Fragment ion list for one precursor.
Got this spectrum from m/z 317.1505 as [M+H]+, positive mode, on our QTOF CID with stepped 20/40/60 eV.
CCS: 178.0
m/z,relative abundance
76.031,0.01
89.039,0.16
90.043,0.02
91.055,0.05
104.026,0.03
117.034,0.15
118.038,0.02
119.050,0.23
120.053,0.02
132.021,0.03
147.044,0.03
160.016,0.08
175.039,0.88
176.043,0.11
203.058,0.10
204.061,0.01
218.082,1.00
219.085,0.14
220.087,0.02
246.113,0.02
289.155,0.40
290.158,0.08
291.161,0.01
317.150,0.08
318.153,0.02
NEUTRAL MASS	316.1423
PRECURSOR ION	C17H21N2O4+
FRAGMENTS	289.155 C16H21N2O3+; 218.082 C12H12NO3+; 175.039 C10H7O3+
NEUTRAL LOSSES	CO (carbon monoxide) to 289.155
FORMULA	C17H20N2O4
RDBE	9
GROUPS	amide, lactam, methoxy, benzene ring, piperazine, furan
SMILES	CCCC1C(=O)NCCN1C(=O)c1cc2cccc(OC)c2o1
NAME	4-(7-methoxy-1-benzofuran-2-carbonyl)-3-propylpiperazin-2-one
